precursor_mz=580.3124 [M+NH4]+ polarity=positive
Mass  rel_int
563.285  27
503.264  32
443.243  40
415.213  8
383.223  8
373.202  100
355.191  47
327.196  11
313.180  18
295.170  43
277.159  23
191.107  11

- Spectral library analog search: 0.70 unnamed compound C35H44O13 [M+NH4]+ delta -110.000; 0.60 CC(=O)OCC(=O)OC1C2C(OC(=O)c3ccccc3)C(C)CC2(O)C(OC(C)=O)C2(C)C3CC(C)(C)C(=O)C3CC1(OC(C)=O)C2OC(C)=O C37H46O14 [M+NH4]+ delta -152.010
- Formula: C30H42O10
- Which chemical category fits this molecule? Diterpenoids
- Which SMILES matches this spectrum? O(C(C)=O)C1C2C(OC(=O)CCC)C(C)CC2(OC(C)=O)C(=O)C2(C)C3CC(C)(C)C(OC(C)=O)C3C(=O)C12C
- Instrument: Orbitrap ID-X
- Energy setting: NCE 15%
